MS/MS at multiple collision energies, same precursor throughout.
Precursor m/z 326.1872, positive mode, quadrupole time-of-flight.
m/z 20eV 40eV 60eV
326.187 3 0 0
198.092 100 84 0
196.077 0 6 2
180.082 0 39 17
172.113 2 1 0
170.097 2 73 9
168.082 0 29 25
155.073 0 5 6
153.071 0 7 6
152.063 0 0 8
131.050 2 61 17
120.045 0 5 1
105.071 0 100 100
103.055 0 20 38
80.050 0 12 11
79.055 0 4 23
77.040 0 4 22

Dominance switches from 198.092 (C13H12NO+) to 105.071 (C8H9+) across the collision energy range.
Question: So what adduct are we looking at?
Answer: [M+H]+
Question: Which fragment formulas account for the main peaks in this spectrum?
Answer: 198.092 C13H12NO+; 180.082 C13H10N+; 170.097 C12H12N+; 168.082 C12H10N+; 105.071 C8H9+; 103.055 C8H7+; 80.050 C5H6N+; 79.055 C6H7+
Question: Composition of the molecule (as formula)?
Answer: C19H23N3O2
Question: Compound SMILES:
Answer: C1(=O)CCC(NC(=O)c2cccn2CCc2ccccc2)C(C)N1
